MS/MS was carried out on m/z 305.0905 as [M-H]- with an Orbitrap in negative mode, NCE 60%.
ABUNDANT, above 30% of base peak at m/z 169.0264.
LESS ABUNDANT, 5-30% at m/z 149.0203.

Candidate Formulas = C16H13F3N2O (-0.7 ppm), C8H17F3N4O3S (+1.4 ppm), C12H19ClN2O5 (-1.5 ppm); 25 CHNOPSFCl formulas within 5 ppm
Formula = C16H13F3N2O
Precursor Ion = C16H12F3N2O-
Fragments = 169.0264 C9H4F3-; 149.0203 C9H3F2-
Rdbe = 10
Groups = amide, nitrile, benzene ring, trifluoromethyl, alkyne
Name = 2-(1-cyanocyclopropyl)-N-{3-[4-(trifluoromethyl)phenyl]prop-2-yn-1-yl}acetamide
Smiles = N#CC1(CC(=O)NCC#Cc2ccc(C(F)(F)F)cc2)CC1
